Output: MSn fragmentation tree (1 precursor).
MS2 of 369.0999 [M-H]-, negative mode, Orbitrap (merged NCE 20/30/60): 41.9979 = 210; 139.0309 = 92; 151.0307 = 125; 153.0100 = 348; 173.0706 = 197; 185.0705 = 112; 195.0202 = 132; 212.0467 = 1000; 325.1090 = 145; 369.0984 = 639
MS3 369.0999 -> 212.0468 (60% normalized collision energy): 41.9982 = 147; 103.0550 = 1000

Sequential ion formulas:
C20H18ClN2O3- -(C10H7NO)-> C10H11ClNO2-
Deduce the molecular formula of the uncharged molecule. C20H19ClN2O3. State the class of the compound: Amino acids, peptides, and analogues. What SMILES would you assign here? O=C(O)CC(CNC(=O)Cc1c[nH]c2ccccc12)c1ccc(Cl)cc1.
